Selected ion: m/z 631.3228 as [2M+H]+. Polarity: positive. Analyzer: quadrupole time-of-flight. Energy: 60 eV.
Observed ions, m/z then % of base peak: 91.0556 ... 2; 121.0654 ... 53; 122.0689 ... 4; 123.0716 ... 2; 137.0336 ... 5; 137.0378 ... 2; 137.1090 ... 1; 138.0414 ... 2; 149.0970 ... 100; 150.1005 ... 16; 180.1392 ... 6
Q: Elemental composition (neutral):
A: C17H21N3O3
Q: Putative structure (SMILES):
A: COc1ccc(CC(C)N(C)C(=O)c2cc(C(N)=O)c[nH]2)cc1
